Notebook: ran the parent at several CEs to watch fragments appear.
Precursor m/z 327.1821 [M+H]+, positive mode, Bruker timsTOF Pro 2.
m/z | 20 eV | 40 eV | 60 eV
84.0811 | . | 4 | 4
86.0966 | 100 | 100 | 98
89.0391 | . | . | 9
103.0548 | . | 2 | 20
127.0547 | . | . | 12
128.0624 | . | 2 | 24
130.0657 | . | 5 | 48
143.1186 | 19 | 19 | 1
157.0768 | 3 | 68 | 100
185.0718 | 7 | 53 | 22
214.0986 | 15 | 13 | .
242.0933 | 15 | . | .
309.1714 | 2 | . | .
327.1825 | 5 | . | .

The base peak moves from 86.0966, C5H12N+, at the lowest energy to 157.0768, C10H9N2+, at the highest.
- Which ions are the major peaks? 242.0933 C13H12N3O2+, 214.0986 C12H12N3O+, 185.0718 C11H9N2O+, 157.0768 C10H9N2+, 143.1186 C7H15N2O+, 130.0657 C9H8N+, 103.0548 C8H7+, 86.0966 C5H12N+
- What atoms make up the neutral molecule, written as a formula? C18H22N4O2
- Any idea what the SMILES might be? n1cccn1-c1ccc(CC(=O)NCC(=O)N2CCCCC2)cc1
